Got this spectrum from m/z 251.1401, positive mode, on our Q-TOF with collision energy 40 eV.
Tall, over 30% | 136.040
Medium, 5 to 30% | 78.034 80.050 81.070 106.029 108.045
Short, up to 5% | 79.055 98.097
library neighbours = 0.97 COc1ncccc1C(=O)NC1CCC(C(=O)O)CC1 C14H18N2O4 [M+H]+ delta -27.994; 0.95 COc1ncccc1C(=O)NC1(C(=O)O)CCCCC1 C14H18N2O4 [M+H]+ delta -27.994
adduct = [M+H]+
neutral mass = 250.1317
candidate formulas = C10H19FN2O4 (-0.2 ppm), C11H23O4P (-2.3 ppm), C12H23ClO3 (-3.0 ppm), C13H18N2O3 (+4.3 ppm), C10H22N2O3S (-9.2 ppm); 10 CHNOPSFCl formulas within 10 ppm
formula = C13H18N2O3
fragments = 136.040 C7H6NO2+, 80.050 C5H6N+, 78.034 C5H4N+
smiles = O(C)c1ncccc1C(=O)NC1CCC(CO)C1
name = N-[(1S,3R)-3-(hydroxymethyl)cyclopentyl]-2-methoxypyridine-3-carboxamide
